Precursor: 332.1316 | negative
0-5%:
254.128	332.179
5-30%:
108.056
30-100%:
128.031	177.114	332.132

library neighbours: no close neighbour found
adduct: [M-H]-
neutral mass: 333.1401
formula: C16H17F2N5O
precursor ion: C16H16F2N5O-
fragments: 177.114 C9H13N4-, 128.031 C6H4F2N-, 108.056 C5H6N3-
groups: urea; benzene ring; piperazine; aryl fluoride
smiles: Cc1ccc(N2CCN(C(=O)Nc3cc(F)cc(F)c3)CC2)nn1
name: N-(3,5-difluorophenyl)-4-(6-methylpyridazin-3-yl)piperazine-1-carboxamide
instrument: Orbitrap ID-X
collision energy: NCE 20%
